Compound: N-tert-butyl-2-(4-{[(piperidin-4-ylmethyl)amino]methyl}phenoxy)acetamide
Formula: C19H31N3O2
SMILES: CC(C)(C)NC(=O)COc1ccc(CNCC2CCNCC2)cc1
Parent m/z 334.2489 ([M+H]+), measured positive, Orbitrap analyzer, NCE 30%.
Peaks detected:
strong (>30%): 114.0912 220.1333
medium (5-30%): 98.0963
weak (<5%): 58.0288 334.2487
